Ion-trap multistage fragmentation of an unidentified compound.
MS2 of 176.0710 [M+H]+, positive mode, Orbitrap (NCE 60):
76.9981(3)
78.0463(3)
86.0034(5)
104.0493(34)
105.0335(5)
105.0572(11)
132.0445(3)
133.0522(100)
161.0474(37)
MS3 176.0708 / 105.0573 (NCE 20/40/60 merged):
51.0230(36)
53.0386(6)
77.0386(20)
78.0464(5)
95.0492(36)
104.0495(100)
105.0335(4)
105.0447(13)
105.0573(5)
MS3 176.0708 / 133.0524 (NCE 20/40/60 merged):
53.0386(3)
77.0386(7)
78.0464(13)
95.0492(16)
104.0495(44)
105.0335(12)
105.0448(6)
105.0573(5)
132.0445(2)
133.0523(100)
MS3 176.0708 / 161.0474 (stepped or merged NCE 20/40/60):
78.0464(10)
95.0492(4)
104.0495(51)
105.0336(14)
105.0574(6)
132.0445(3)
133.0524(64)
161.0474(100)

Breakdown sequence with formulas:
C10H10NO2+, minus C2H3O gives C8H7NO+
C10H10NO2+, minus CH3 gives C9H7NO2+
Q: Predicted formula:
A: C10H9NO2
Q: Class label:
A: Isoquinolones and derivatives
Q: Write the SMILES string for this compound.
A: COc1c[nH]c(=O)c2ccccc12
Q: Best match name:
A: 4-methoxy-2h-isoquinolin-1-one
